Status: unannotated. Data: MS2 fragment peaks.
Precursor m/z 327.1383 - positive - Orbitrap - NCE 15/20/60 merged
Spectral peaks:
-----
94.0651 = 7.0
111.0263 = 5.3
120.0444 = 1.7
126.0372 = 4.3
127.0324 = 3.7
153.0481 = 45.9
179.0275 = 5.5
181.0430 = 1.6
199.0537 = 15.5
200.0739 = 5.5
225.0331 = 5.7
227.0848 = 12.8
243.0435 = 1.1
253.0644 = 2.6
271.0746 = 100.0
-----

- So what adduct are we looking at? [M+H]+
- Elemental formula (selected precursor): C15H23N2O4S+
- Determine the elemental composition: C15H22N2O4S
- Any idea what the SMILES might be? CCOC(=O)C1CCc2nc(NC(=O)OC(C)(C)C)sc2C1
